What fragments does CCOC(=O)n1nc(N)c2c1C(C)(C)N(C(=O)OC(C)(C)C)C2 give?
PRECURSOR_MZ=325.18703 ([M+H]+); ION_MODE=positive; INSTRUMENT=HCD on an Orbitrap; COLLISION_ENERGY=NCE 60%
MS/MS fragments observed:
58.06477:325[C3H8N+] 96.05514:999[C4H6N3+] 124.08639:422[C6H10N3+] 136.08640:76[C7H10N3+] 197.10283:51[C8H13N4O2+]
